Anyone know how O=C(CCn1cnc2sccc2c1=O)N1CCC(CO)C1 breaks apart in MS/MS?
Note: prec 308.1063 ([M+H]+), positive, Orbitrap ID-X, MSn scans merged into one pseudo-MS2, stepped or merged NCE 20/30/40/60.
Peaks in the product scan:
> 30 %	55.018, 102.091, 153.012, 156.102, 207.023
5–30 %	54.034, 55.054, 56.049, 84.081, 126.001, 135.001, 308.106
≤ 5 %	64.018, 67.054, 82.065, 138.091
